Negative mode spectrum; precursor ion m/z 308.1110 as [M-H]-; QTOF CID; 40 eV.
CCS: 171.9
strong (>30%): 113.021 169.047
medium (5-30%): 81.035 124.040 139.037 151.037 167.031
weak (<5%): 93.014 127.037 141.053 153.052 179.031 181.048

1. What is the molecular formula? C16H17F2NO3
2. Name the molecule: N-{2-[(3,4-difluorophenyl)methyl]-3-hydroxypropyl}-3-methylfuran-2-carboxamide
3. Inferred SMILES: Cc1ccoc1C(=O)NCC(CO)Cc1ccc(F)c(F)c1
